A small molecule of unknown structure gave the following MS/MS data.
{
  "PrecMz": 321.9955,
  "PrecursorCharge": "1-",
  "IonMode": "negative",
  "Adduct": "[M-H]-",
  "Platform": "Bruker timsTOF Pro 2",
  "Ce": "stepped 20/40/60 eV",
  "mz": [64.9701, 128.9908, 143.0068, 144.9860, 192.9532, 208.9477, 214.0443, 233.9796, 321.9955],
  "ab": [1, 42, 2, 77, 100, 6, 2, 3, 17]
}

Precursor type [M-H]-; M(neutral) = 321.9955 + 1.0073 = 323.0028 Da.
formula_candidates=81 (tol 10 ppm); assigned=C11H11ClFNO5S; error=-0.8 ppm; rdbe=6
Taking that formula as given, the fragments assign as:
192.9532 C6H3ClFO2S-, loss of C5H7NO3
128.9908 C6H3ClF-, loss of C5H7NO5S
Give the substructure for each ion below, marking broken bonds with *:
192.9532 *S(=O)(=O)c1cc(F)cc(Cl)c1
128.9908 *c1cc(F)cc(Cl)c1
We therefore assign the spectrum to O=C(O)C1COCCN1S(=O)(=O)c1cc(F)cc(Cl)c1, a compound of formula C11H11ClFNO5S.
Exact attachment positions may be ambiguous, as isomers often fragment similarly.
